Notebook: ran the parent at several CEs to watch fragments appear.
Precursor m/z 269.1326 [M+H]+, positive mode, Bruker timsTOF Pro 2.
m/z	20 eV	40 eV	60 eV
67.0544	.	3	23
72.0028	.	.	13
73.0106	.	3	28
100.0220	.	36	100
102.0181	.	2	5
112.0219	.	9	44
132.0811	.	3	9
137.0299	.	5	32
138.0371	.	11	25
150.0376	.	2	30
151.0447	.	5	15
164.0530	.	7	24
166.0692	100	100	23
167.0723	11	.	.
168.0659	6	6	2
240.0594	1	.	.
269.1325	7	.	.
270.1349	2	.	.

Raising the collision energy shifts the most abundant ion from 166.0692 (C9H12NS+) to 100.0220 (C4H6NS+).
{"fragments": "166.0692 C9H12NS+; 164.0530 C9H10NS+; 151.0447 C8H9NS+; 150.0376 C8H8NS+; 138.0371 C7H8NS+; 137.0299 C7H7NS+; 112.0219 C5H6NS+; 100.0220 C4H6NS+", "formula": "C13H20N2O2S", "smiles": "CCOCC(=O)NC1(c2nc(C)cs2)CCCC1", "name": "2-ethoxy-N-[1-(4-methyl-1,3-thiazol-2-yl)cyclopentyl]acetamide"}
